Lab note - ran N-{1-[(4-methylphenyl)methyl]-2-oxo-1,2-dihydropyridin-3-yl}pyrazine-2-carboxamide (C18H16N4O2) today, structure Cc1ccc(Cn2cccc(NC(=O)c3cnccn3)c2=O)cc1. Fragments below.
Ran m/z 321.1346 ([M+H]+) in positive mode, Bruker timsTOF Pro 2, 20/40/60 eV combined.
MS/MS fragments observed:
77.0391 [0.08] = C6H5+, 79.0547 [0.08] = C6H7+, 103.0545 [0.06] = C8H7+, 105.0705 [1.00] = C8H9+, 217.0722 [0.02] = C10H9N4O2+, 321.1347 [0.06] = C18H17N4O2+
CCS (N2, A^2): 177.8
